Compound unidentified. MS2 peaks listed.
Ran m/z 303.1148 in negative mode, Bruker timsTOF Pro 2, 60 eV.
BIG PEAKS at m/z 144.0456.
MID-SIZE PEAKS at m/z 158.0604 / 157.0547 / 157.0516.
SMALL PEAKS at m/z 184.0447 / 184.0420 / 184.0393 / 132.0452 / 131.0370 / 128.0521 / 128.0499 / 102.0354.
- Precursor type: [M-H]-
- What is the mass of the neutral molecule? 304.1223
- Elemental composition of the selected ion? C16H16FN2O3-
- MS2 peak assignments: 184.0393 C11H6NO2-; 158.0604 C10H8NO-; 157.0516 C10H7NO-; 144.0456 C9H6NO-; 102.0354 C7H4N-
- What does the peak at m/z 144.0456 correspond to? C9H6NO-
- Determine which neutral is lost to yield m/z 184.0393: C5H10FNO
- Deduce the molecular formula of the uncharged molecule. C16H17FN2O3
- Sum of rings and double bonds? 9
- Anyone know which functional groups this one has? amide, alcohol, benzene ring, pyridine, pyrrolidine
- Give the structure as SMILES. O=C(Cn1ccc(=O)c2ccccc21)N1CC(F)CC1CO
